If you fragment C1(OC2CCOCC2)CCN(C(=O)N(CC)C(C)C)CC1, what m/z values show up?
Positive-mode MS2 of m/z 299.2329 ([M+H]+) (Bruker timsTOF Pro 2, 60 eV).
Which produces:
w [up to 5%] at m/z 110.0972 [C7H12N+],91.0537 [C7H7+],85.0656 [C5H9O+],98.0969 [C6H12N+],70.0633.
m [5 to 30%] at m/z 130.0664,65.0385 [C5H5+],158.0604,103.0552,81.0697 [C6H9+],124.1120 [C8H14N+],82.0665 [C5H8N+].
s [over 30%] at m/z 72.0443 [C3H6NO+],84.0806 [C5H10N+],67.0540 [C5H7+].
